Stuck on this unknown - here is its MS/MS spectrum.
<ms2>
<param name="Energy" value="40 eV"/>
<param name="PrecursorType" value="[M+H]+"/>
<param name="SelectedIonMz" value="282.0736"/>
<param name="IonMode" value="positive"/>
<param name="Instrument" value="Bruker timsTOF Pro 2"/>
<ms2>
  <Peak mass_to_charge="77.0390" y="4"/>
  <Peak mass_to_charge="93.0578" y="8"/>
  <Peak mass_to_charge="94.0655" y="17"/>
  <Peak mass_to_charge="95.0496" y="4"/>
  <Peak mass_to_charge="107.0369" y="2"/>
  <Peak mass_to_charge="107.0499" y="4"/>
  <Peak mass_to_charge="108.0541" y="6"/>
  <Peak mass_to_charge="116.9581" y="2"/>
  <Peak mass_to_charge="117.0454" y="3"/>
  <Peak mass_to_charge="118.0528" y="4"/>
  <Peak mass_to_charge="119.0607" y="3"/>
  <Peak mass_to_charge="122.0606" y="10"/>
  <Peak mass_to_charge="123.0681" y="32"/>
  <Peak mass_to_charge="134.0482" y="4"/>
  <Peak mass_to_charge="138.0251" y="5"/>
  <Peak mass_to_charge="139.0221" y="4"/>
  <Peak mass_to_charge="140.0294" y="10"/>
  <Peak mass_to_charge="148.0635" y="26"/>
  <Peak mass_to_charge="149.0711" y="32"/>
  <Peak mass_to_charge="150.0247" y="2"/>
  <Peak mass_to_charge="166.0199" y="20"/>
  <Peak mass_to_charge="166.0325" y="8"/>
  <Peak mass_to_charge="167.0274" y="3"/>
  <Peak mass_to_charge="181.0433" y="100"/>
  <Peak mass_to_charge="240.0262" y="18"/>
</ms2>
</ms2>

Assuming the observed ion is [M+H]+, M is 282.0736 - 1.0073 = 281.0663 Da.
Candidates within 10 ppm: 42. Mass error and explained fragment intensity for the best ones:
C12H15N3OS2 +2.4 ppm, 95%
C9H13F2N3O3S +6.2 ppm, 88%
C7H13FN5O4P -9.2 ppm, 78%
The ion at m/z 116.9581 discriminates the candidates: C12H15N3OS2 gives C2HN2S2+, while C9H13F2N3O3S offers no subformula.
On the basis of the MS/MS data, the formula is C12H15N3OS2 (+2.4 ppm; 7 rings and double bonds).
The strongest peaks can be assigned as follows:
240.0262 C9H10N3OS2+, loss of propene (C3H6)
123.0681 C7H9NO+, loss of C5H7N2S2
122.0606 C7H8NO+, loss of C5H8N2S2
107.0499 C7H7O+, loss of C5H9N3S2
95.0496 C6H7O+, loss of C6H9N3S2
94.0655 C6H8N+, loss of C6H8N2OS2
93.0578 C6H7N+, loss of C6H9N2OS2
77.0390 C6H5+, loss of C6H11N3OS2; phenyl
Identified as N-(3-methoxyphenyl)-5-(propan-2-ylsulfanyl)-1,3,4-thiadiazol-2-amine (C12H15N3OS2); SMILES: COc1cccc(Nc2nnc(SC(C)C)s2)c1
